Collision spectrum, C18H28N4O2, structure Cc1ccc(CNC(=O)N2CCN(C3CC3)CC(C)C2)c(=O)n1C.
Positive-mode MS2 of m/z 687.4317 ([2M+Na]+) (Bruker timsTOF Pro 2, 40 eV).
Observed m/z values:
155.1547=4% "C9H19N2+" / 201.0643=37% "C9H10N2NaO2+" / 355.2115=100% "C18H28N4NaO2+"
